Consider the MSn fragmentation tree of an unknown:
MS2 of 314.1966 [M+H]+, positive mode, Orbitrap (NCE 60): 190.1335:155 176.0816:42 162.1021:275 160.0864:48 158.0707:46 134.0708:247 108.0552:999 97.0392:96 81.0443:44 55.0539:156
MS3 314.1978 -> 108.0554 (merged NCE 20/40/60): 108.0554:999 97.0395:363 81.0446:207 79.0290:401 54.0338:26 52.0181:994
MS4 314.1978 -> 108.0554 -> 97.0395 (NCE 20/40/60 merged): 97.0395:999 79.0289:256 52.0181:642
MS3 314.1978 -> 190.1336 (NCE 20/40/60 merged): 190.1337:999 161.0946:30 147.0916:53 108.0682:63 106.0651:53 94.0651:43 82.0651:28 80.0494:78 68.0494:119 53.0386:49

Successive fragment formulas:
C17H24N5O+ -(C12H18N2O)-> C5H6N3+
C17H24N5O+ -(C6H8N2O)-> C11H16N3+
formula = C17H23N5O
smiles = O(CC1CCN(c2cnccn2)C1)c1ccc(C(C)(C)C)nn1
name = 2-(3-{[(6-tert-butylpyridazin-3-yl)oxy]methyl}pyrrolidin-1-yl)pyrazine
